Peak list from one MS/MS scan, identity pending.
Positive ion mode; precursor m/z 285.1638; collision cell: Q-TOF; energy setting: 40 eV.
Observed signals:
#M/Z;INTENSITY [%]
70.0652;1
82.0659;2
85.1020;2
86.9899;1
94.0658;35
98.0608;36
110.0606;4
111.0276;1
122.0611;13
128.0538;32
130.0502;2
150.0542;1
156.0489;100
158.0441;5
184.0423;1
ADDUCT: [M+H]+
FORMULA: C14H24N2O2S
SMILES: CCC(C)(CC)NC(=O)C1CSC2(C)CCC(=O)N12
